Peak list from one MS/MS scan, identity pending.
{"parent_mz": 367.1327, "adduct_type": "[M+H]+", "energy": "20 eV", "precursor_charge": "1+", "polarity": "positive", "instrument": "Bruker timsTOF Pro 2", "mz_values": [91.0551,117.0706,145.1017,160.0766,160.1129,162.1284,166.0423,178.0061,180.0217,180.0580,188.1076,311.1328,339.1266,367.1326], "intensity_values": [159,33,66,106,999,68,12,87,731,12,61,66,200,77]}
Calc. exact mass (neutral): 366.1247. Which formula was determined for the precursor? C20H20ClN4O+. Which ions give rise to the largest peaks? 162.1284 C11H16N+; 160.1129 C11H14N+; 160.0766 C10H10NO+; 145.1017 C11H13+; 91.0551 C7H7+. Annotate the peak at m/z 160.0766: C10H10NO+. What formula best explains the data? C20H19ClN4O. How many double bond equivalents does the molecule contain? 13. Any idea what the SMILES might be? O=C(c1cn(-c2cccc(Cl)c2)nn1)N1CCC(c2ccccc2)CC1.
